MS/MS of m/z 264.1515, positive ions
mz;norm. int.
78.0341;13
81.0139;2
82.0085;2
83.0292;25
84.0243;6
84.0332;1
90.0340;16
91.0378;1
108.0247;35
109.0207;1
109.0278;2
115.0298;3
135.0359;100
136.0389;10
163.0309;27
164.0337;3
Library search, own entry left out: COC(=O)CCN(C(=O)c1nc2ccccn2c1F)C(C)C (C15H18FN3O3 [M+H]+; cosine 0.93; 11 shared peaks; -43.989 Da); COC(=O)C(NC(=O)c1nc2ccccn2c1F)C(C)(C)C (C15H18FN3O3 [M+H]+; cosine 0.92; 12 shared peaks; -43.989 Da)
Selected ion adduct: [M+H]+
Possible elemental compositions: C11H19F2N3O2 (-1.2 ppm), C12H23FNO2P (-3.1 ppm), C14H18FN3O (+3.2 ppm), C9H18F5N3 (+8.1 ppm); 11 CHNOPSFCl formulas within 10 ppm
Based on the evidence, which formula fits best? C14H18FN3O
Exercise: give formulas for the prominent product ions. 163.0309 C8H4FN2O+, 135.0359 C7H4FN2+
The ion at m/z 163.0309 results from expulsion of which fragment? C6H15N
Canonical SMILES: CC(NC(=O)c1nc2ccccn2c1F)C(C)(C)C
Instrument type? Bruker timsTOF Pro 2
CE: 60 eV
CCS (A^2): 162.9
